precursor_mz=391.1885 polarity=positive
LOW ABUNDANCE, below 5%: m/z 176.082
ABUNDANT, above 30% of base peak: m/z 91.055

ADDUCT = [M+H]+
FORMULA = C21H22N6O2
DIAGNOSTIC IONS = 91.055 = benzyl/tropylium
RDBE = 14
NAME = N-({4-[(1H-imidazol-1-yl)methyl]phenyl}methyl)-4-(3-oxopiperazin-1-yl)pyridine-2-carboxamide
SMILES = O=C1CN(c2ccnc(C(=O)NCc3ccc(Cn4ccnc4)cc3)c2)CCN1
INSTRUMENT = Bruker timsTOF Pro 2
COLLISION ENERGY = 60 eV
CCS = 203.9
